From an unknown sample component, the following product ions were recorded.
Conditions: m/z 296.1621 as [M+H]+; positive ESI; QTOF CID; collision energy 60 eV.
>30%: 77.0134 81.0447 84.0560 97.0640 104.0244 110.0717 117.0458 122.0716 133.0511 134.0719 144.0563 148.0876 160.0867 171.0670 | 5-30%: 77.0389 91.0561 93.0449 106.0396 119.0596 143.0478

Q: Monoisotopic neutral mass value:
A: 295.1545
Q: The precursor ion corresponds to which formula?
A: C15H18N7+
Q: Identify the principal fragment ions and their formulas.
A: 171.0670 C9H7N4+, 148.0876 C8H10N3+, 144.0563 C8H6N3+, 134.0719 C7H8N3+, 104.0244 C5H2N3+
Q: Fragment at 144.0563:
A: C8H6N3+
Q: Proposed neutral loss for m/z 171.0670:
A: C6H11N3
Q: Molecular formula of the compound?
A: C15H17N7
Q: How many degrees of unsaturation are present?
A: 11
Q: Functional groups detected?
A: nitrile; pyrrolidine; pyrimidine
Q: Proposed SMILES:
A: Cc1n[nH]c(C2CN(c3ccnc(C#N)n3)CC2C2CC2)n1
